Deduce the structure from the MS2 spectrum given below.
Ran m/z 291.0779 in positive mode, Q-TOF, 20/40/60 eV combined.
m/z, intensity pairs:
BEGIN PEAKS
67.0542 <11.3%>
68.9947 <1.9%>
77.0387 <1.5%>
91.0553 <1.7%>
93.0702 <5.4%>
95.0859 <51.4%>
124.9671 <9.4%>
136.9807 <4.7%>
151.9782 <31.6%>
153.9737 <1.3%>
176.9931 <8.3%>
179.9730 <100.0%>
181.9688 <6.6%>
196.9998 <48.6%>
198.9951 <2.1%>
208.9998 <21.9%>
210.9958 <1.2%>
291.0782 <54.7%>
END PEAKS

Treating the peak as [M+H-H2O]+ leaves a neutral of 291.0779 + 17.0033 = 308.0812 Da.
Elemental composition C12H15F3N2O2S (+1.8 ppm, RDBE 5), picked from 65 formulas within 10 ppm.
Going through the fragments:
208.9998 C6H4F3N2OS+, loss of C6H10
196.9998 C5H4F3N2OS+, loss of C7H10
179.9730 C5HF3NOS+, loss of C7H13N
176.9931 C5H3F2N2OS+, loss of C7H11F
151.9782 C4HF3NS+, loss of C8H13NO
95.0859 C7H11+, loss of C5H3F3N2OS
67.0542 C5H7+, loss of C7H7F3N2OS
Structure: O=C(NCC1CCCCC1O)c1ncsc1C(F)(F)F (C12H15F3N2O2S).
